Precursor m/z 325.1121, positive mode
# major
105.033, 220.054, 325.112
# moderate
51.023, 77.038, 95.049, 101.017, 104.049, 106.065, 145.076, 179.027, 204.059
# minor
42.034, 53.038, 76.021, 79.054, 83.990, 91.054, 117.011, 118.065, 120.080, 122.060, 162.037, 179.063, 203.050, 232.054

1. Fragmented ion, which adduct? [M+H]+
2. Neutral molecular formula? C17H16N4OS
3. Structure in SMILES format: O=C(NC(=S)NC1=NN(c2ccccc2)CC1)c1ccccc1
4. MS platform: Orbitrap ID-X, MSn scans merged into one pseudo-MS2
5. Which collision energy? stepped or merged NCE 15/20/40/60
